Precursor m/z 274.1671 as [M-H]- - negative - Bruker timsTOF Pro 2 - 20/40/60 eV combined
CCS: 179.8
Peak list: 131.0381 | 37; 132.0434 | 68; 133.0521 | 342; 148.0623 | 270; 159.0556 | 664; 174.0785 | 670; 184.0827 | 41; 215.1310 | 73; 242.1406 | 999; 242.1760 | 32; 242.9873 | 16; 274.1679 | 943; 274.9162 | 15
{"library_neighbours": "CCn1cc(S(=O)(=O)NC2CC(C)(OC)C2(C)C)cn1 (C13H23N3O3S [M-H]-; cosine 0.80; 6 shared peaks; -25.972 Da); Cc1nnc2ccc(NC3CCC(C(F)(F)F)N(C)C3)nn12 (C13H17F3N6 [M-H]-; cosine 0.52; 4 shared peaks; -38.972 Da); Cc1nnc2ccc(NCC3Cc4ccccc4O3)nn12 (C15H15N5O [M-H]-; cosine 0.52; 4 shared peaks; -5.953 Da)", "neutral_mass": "275.1746", "candidate_formulas": "C14H21N5O (-0.8 ppm), C11H22FN5O2 (-5.0 ppm), C14H26FNOS (+8.9 ppm); 8 CHNOPSFCl formulas within 10 ppm", "formula": "C14H21N5O", "fragments": "242.1406 C13H16N5-; 174.0785 C8H8N5-; 133.0521 C6H5N4-", "neutral_losses": "CH4O (methanol) to 242.1406", "smiles": "CC1(C)C(Nc2ccc3nnc(C)n3n2)CC1(C)OC", "name": "N-(3-methoxy-2,2,3-trimethylcyclobutyl)-3-methyl-[1,2,4]triazolo[4,3-b]pyridazin-6-amine"}
